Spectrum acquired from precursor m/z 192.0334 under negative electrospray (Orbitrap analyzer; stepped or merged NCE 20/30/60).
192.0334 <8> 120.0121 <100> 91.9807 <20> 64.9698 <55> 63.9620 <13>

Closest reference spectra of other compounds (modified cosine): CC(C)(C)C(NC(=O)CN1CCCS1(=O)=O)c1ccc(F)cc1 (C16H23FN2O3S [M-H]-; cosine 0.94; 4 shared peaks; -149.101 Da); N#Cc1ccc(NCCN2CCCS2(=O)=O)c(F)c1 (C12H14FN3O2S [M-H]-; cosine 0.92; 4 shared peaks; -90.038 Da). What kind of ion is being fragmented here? [M-H]-. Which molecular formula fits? C6H11NO4S. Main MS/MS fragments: 120.0121 C3H6NO2S-; 91.9807 CH2NO2S-; 64.9698 HO2S-. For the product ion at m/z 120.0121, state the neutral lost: C3H4O2. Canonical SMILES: O=C(O)CCN1CCCS1(=O)=O. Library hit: 3-(1,1-dioxo-1,2-thiazolidin-2-yl)propanoic acid.
